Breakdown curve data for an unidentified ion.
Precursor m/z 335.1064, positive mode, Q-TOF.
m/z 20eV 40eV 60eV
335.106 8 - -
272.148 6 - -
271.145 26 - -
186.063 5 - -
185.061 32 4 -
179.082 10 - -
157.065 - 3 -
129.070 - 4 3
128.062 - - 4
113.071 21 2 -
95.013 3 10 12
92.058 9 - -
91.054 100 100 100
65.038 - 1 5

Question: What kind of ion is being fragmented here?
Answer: [M+H]+
Question: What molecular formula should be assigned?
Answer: C16H18N2O4S
Question: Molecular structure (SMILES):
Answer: c1cocc1C(=O)N1CCN(S(=O)(=O)Cc2ccccc2)CC1
